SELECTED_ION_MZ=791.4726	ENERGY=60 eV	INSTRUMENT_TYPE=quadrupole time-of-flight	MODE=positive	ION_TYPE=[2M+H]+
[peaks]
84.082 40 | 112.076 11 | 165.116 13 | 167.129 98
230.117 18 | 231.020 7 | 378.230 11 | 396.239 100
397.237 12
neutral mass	395.2321
precursor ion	C44H59N10O4+
fragments	396.239 C22H30N5O2+; 230.117 C14H16NO2+; 167.129 C8H15N4+; 112.076 C6H10NO+; 84.082 C5H10N+
diagnostic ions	84.082 = tetrahydropyridinium (piperidine type)
formula	C22H29N5O2
rdbe	11
groups	amide, benzene ring, piperidine
smiles	Cc1nc(C2CCCCN2C(=O)C2CCCN(C(=O)Cc3ccccc3)C2)n[nH]1
